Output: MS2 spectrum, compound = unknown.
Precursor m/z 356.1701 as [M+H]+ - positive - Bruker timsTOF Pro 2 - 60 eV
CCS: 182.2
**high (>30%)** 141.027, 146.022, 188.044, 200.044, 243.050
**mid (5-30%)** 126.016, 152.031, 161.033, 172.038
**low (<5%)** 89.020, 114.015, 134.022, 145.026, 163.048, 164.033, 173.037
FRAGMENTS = 243.050 C9H6F3N4O+; 200.044 C8H5F3N3+; 188.044 C7H5F3N3+
FORMULA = C16H20F3N5O
RDBE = 8
SMILES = CC(N(C)C(=O)NCc1nnc2ccc(C(F)(F)F)cn12)C1(C)CC1
